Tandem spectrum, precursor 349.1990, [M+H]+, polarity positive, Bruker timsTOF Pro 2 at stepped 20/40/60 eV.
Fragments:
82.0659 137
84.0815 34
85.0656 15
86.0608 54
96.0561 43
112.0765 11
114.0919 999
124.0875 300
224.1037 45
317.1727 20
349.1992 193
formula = C16H24N6O3
smiles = CCn1nc(C)c(CNC(=O)c2coc(CN3CCC(OC)C3)n2)n1
